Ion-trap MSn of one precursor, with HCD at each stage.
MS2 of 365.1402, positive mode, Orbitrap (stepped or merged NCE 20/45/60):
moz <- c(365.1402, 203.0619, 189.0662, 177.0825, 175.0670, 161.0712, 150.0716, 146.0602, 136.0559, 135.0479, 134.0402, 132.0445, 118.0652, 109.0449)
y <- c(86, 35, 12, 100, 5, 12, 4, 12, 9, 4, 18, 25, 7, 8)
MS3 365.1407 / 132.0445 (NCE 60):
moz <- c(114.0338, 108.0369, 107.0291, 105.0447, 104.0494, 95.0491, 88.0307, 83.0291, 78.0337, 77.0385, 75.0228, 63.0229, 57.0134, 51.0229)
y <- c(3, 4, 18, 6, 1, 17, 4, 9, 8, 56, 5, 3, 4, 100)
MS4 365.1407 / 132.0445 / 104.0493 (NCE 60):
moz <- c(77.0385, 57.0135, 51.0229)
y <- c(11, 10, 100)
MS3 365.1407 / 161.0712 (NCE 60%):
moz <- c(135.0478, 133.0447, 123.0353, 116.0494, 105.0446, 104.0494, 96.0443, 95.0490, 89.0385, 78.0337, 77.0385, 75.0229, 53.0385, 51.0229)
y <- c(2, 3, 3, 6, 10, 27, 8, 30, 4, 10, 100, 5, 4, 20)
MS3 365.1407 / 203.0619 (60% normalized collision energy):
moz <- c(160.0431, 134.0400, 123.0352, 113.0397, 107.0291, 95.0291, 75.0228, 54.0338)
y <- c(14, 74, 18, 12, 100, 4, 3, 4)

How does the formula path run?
C20H18FN4O2+, minus C12H12FN3O gives C8H6NO+, minus CO gives C7H6N+
C20H18FN4O2+, minus C11H9FN2O gives C9H9N2O+
C20H18FN4O2+, minus C9H10N2O gives C11H8FN2O+
adduct: [M+H]+
formula: C20H17FN4O2
smiles: Cn1nc(-c2ccc(F)cc2)cc1C(=O)Nc1ccc2c(c1)C(=O)NCC2
